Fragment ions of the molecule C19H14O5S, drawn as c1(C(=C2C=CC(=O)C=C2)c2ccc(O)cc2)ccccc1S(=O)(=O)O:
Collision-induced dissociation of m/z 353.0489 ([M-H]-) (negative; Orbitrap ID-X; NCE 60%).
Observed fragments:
Tall [above 30% of base peak] | 79.957 [O3S-],93.034 [C6H5O-],195.045 [C13H7O2-]
Medium [5-30%] | 80.965 [HO3S-]
Short [below 5%] | 272.084 [C19H12O2-],243.081 [C18H11O-],273.092 [C19H13O2-],180.058 [C13H8O-],271.076 [C19H11O2-],230.073 [C17H10O-],245.097 [C18H13O-],184.053,156.996 [C6H5O3S-]
